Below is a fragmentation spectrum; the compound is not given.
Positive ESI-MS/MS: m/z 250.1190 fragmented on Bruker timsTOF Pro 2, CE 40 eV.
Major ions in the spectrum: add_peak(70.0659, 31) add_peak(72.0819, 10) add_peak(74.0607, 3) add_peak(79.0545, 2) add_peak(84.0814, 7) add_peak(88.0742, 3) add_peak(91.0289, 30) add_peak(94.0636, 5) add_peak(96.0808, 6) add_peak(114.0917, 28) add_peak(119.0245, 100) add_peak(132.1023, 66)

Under [M+H]+, neutral M equals 250.1190 - 1.0073 = 249.1117 Da.
The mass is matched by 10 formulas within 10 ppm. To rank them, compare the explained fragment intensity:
C12H15N3O3 +1.5 ppm, 84%
C9H16FN3O4 -3.1 ppm, 49%
C10H20NO4P -5.1 ppm, 49%
Going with C12H15N3O3 here - most fragments fit it, +1.5 ppm off, RDBE 7.
Key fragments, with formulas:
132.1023 C6H14NO2+, loss of C6H2N2O
119.0245 C6H3N2O+, loss of C6H13NO2
114.0917 C6H12NO+, loss of C6H4N2O2
96.0808 C6H10N+, loss of C6H6N2O3
94.0636 C6H8N+, loss of C6H8N2O3
91.0289 C5H3N2+, loss of C7H13NO3
84.0814 C5H10N+, loss of C7H6N2O3
72.0819 C4H10N+, loss of C8H6N2O3
70.0659 C4H8N+, loss of C8H8N2O3
The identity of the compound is C1C(CO)OC(C)CN1C(=O)c1cc(C#N)c[nH]1, formula C12H15N3O3.
